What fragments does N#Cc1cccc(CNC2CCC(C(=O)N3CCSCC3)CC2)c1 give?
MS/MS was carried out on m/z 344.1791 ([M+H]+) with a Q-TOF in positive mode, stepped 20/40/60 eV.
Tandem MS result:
79.0551 6 C6H7+
81.0710 20 C6H9+
89.0397 4 C7H5+
104.0536 29 C4H10NS+
116.0502 49 C8H6N+
212.1111 9 C11H18NOS+
241.1341 40 C15H17N2O+
344.1796 100 C19H26N3OS+
